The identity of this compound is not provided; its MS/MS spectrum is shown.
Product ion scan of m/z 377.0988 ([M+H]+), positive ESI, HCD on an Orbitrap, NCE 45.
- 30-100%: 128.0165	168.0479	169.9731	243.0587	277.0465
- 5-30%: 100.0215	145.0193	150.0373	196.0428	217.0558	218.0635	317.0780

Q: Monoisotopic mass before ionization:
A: 376.0915
Q: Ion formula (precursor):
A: C18H21N2O3S2+
Q: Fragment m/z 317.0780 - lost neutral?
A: C2H4O2
Q: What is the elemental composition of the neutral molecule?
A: C18H20N2O3S2
Q: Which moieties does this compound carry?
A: ester; methoxy; thioether; benzene ring; pyrimidine
Q: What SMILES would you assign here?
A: CCC(Sc1nc2c(c(=O)n1-c1ccc(C)cc1)SCC2)C(=O)OC
